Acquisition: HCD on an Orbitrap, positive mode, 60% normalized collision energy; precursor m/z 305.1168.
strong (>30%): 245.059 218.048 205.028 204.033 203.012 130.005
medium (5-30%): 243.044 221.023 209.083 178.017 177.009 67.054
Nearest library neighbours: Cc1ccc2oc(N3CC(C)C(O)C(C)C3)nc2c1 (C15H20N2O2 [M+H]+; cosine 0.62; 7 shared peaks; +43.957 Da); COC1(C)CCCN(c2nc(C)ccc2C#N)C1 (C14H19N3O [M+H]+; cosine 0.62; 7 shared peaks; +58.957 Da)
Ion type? [M+H]+
Mass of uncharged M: 304.1091
Possible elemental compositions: C12H17F5O3 (-0.9 ppm), C15H17ClN4O (+1.4 ppm), C7H21ClN6O3S (+3.6 ppm), C13H16N6OS (-3.6 ppm), C13H22ClN2O2P (-4.0 ppm); 25 CHNOPSFCl formulas within 5 ppm
Molecular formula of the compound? C15H17ClN4O
Can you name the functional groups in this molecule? alcohol; nitrile; pyridine; pyrrolidine; imidazole; aryl chloride
Best-matching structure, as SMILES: CC(O)CC1CCCN1c1nc2cc(Cl)ccn2c1C#N
